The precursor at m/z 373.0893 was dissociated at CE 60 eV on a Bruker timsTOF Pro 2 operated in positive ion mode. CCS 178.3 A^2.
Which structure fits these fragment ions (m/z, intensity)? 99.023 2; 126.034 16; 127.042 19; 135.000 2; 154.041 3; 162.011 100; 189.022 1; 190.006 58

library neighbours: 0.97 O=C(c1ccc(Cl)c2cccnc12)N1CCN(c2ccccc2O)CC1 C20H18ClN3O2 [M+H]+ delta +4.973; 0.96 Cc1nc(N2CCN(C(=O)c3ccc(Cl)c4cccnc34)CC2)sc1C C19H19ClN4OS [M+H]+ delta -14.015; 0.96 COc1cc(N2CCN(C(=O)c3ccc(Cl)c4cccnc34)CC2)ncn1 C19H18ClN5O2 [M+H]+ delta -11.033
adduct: [M+H]+
neutral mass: 372.0812
candidate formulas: C18H17ClN4OS (+2.3 ppm), C11H11F3N10S (-5.6 ppm), C12H21ClF4O4S (+9.4 ppm); 162 CHNOPSFCl formulas within 10 ppm
formula: C18H17ClN4OS
precursor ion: C18H18ClN4OS+
fragments: 190.006 C10H5ClNO+; 162.011 C9H5ClN+; 127.042 C9H5N+; 126.034 C9H4N+
smiles: c1cc(Cl)c2cccnc2c1C(=O)N1CCN(c2nc(C)cs2)CC1
